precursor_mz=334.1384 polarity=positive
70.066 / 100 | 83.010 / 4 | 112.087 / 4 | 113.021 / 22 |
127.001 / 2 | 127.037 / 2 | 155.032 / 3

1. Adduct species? [M+H]+
2. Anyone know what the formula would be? C14H18F3N3O3
3. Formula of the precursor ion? C14H19F3N3O3+
4. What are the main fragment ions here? 155.032 C5H6F3O2+, 113.021 C3H4F3O+, 112.087 C5H10N3+, 83.010 C2H2F3+, 70.066 C4H8N+
5. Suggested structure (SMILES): O=C(CCOCC(F)(F)F)N1CCCC1c1noc(C2CC2)n1
6. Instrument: Bruker timsTOF Pro 2
7. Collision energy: 40 eV
8. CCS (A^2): 163.8
